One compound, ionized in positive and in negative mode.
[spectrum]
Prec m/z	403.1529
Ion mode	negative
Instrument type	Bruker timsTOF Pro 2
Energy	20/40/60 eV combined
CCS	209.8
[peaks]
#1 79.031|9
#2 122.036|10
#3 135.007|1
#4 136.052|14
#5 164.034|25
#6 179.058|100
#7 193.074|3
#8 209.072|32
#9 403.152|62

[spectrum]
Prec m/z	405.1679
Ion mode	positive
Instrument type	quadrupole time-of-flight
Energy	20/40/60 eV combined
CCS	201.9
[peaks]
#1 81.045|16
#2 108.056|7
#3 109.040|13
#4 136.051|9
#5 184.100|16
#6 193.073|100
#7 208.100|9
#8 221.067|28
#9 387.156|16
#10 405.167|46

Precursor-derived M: 404.1602 from 403.1529 as [M-H]-; 404.1606 from 405.1679 as [M+H]+.
FORMULA: C21H20N6O3
FRAGMENTS: from the [M+H]+ precursor, 387.156 C21H19N6O2+; 221.067 C9H9N4O3+; 208.100 C14H12N2+; 193.073 C8H9N4O2+; 184.100 C12H12N2+
SMILES: Cn1c(=O)c2c(ncn2CC(=O)Nc2ccc(Nc3ccccc3)cc2)n(C)c1=O
